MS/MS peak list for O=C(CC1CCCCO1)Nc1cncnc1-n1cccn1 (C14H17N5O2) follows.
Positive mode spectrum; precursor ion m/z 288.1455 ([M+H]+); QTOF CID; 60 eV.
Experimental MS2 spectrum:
**Intense** 94.0402 [C4H4N3+]; 108.0557 [C5H6N3+]; 135.0669
**Moderate** 67.0544 [C5H7+]; 69.0445 [C3H5N2+]; 81.0451 [C4H5N2+]; 85.0646 [C5H9O+]; 95.0246; 95.0477 [C6H7O+]; 121.0512; 122.0587 [C7H8NO+]; 162.0775 [C7H8N5+]
Ion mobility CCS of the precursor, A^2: 166.6
